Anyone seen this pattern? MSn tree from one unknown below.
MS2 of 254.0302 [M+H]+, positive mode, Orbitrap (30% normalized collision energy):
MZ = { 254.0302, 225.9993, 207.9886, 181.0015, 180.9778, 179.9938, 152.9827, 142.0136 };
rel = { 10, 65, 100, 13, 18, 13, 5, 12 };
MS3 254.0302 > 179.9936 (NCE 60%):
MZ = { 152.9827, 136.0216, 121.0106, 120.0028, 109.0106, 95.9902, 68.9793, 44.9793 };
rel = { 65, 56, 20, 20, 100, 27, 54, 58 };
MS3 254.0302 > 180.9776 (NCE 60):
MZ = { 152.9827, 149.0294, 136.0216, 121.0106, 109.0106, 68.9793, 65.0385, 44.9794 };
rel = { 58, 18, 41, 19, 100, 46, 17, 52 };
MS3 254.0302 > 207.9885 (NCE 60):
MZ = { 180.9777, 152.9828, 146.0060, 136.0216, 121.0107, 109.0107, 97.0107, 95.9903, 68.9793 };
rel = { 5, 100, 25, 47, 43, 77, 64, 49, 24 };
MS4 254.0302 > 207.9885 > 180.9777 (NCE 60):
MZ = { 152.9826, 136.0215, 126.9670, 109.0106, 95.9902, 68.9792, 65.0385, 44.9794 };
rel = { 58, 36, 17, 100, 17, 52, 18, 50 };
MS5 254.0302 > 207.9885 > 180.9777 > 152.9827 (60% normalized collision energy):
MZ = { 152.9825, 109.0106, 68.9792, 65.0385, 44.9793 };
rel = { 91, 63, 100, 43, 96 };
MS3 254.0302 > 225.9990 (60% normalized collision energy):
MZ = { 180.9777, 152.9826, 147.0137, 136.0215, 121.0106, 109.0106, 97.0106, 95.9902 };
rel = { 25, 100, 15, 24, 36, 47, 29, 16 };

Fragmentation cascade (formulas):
C11H12NO2S2+ -(C3H6O2)-> C8H6NS2+
C11H12NO2S2+ -(C3H7NO)-> C8H5OS2+
C11H12NO2S2+ -(C2H6O)-> C9H6NOS2+ -(CHN)-> C8H5OS2+ -(CO)-> C7H5S2+
C11H12NO2S2+ -(C2H4)-> C9H8NO2S2+
formula	C11H11NO2S2
smiles	CCOC(=O)c1c(-c2cccs2)csc1N
